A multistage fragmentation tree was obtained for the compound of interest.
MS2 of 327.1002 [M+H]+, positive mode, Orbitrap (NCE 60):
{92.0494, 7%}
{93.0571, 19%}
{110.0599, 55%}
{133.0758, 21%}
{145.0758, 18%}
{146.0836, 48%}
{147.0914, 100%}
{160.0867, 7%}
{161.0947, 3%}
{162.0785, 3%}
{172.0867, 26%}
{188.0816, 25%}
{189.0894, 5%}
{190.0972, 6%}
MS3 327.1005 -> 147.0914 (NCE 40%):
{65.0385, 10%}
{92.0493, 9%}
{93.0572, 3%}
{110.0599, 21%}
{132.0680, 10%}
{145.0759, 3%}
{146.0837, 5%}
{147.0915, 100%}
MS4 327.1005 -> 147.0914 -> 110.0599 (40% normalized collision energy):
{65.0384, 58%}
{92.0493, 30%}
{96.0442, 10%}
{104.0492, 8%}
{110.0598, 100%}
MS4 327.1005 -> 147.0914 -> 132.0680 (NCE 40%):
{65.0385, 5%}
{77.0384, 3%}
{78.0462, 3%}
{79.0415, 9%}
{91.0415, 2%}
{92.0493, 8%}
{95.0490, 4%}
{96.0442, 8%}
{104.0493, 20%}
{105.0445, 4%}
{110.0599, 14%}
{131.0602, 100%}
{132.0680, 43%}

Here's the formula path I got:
C17H16ClN4O+ -(C8H5ClN2O)-> C9H11N2+ -(CH3)-> C8H8N2+
1. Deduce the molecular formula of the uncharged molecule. C17H15ClN4O
2. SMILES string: Cc1ccc2nc(C)c(C(=O)NN=Cc3cccc(Cl)c3)n2c1
